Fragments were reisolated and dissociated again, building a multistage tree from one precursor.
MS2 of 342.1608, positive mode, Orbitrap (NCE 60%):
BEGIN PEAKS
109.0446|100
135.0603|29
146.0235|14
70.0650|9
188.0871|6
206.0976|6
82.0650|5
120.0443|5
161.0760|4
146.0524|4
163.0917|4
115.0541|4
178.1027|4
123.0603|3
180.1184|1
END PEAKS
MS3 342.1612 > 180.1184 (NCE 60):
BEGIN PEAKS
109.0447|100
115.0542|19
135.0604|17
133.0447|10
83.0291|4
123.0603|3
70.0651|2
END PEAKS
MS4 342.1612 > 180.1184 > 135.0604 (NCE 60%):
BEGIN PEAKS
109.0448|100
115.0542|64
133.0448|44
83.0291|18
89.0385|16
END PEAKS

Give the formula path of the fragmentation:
C19H21FN3O2+ -(C8H6N2O2)-> C11H15FN+ -(C2H7N)-> C9H8F+
{"adduct": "[M+H]+", "formula": "C19H20FN3O2", "smiles": "NC(=O)c1ccc(NC(=O)N2CCCC2Cc2ccc(F)cc2)cc1"}
